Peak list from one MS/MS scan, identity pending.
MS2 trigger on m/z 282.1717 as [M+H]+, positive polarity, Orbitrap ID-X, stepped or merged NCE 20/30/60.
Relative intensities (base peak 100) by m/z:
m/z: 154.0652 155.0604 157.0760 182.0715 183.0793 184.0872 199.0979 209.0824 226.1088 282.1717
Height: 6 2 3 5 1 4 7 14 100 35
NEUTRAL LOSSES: C4H8 (butene) to 226.1088
FORMULA: C16H19N5
SMILES: Cc1ccc(-c2nn(C(C)(C)C)c3ncnc(N)c23)cc1
